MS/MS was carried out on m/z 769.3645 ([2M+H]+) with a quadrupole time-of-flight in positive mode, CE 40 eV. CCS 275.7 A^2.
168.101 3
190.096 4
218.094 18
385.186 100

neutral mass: 384.1773
formula: C18H23F3N4O2
rdbe: 8
